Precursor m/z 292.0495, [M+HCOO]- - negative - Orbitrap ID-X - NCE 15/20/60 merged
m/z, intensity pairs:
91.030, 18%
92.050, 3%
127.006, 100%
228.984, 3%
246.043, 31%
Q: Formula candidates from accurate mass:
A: C12H10ClN3O (+0.2 ppm), C7H7F2N5O3 (-1.6 ppm), C10H6FN5O2 (+3.0 ppm); 11 CHNOPSFCl formulas within 5 ppm
Q: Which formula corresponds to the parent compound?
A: C12H10ClN3O
Q: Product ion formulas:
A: 246.043 C12H9ClN3O-; 127.006 C5H4ClN2-; 91.030 C5H3N2-
Q: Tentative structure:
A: O=C(Nc1ccccc1)Nc1ccnc(Cl)c1
Q: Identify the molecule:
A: Forchlorfenuron
